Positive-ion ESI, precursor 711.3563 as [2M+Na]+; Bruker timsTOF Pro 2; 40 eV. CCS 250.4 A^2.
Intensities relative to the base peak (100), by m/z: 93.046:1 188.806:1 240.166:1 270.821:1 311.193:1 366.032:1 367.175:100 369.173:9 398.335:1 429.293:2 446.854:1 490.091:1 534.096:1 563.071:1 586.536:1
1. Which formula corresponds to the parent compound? C18H24N4O3
2. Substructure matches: methoxy, tertiary amine, benzene ring, pyrrolidine
3. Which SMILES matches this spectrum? CCn1c(C2CC(OC)CN2Cc2ccc3c(c2)CCO3)n[nH]c1=O
